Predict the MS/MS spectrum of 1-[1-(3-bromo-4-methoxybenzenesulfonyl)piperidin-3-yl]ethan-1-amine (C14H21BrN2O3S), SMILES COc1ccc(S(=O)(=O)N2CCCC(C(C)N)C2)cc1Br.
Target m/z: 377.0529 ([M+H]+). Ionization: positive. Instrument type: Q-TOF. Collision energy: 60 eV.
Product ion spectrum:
mz,intensity
76.0307,48
77.0389,110
78.0466,407
105.0338,24
107.0129,150
110.0975,39
154.9498,999
156.9652,83
169.9365,789
182.9541,40
184.9597,443
200.9548,250
212.9658,102
248.9220,103
CCS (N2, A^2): 181.1
